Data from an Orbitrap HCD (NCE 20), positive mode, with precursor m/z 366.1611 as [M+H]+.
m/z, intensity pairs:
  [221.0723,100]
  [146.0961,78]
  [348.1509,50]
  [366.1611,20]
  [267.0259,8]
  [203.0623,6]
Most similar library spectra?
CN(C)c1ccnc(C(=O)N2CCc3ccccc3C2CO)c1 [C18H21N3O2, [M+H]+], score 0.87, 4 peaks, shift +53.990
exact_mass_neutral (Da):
365.1540
Candidate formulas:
C21H20FN3O2 (-0.4 ppm), C11H18F3N9O2 (+0.7 ppm), C16H29ClNO4P (+4.2 ppm); 34 CHNOPSFCl formulas within 5 ppm
Suggest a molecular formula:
C21H20FN3O2
Determine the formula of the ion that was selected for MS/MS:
C21H21FN3O2+
Identify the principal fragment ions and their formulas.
348.1509 C21H19FN3O+, 203.0623 C11H8FN2O+, 146.0961 C10H12N+
Annotation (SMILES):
Cc1cc(F)ccc1-n1ccc(C(=O)N2CCc3ccccc3C2CO)n1
